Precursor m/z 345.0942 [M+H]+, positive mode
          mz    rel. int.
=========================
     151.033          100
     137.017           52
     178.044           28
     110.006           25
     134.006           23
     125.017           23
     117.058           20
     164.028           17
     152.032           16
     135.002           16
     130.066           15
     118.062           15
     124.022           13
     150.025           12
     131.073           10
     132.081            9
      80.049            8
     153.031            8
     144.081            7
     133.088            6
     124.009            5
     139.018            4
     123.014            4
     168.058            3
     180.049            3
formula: C17H17ClN4S
fragments: 178.044 C8H8N3S+; 137.017 C6H5N2S+; 117.058 C8H7N+
rdbe: 11
smiles: Cc1ccc(Cl)cc1N1CCN(c2ncnc3sccc23)CC1
instrument: Bruker timsTOF Pro 2
collision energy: 60 eV
ccs: 184.4
